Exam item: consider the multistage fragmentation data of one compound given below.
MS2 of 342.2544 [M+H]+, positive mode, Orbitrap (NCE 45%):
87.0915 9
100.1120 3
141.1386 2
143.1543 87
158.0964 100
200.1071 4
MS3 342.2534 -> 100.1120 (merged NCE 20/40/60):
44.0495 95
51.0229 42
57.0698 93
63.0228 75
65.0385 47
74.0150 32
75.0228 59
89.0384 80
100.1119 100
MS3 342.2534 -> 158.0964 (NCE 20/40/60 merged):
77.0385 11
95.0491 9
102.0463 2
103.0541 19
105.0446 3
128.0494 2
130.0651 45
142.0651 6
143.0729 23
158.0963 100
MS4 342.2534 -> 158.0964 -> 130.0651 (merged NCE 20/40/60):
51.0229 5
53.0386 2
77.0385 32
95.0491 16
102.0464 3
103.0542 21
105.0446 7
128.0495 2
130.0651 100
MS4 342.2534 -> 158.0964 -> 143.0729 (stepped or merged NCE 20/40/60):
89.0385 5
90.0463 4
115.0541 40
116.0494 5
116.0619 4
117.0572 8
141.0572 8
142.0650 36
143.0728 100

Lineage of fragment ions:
C21H32N3O+ -(C15H18N2O)-> C6H14N+
C21H32N3O+ -(C10H20N2O)-> C11H12N+ -(C2H4)-> C9H8N+
C21H32N3O+ -(C10H20N2O)-> C11H12N+ -(CH3)-> C10H9N+
formula	C21H31N3O
smiles	O=C(CCc1ccc2ccn(CC)c2c1)N1CCN(CC(C)C)CC1
name	3-(1-ETHYL-1H-INDOL-6-YL)-1-[4-(2-METHYLPROPYL)PIPERAZIN-1-YL]PROPAN-1-ONE
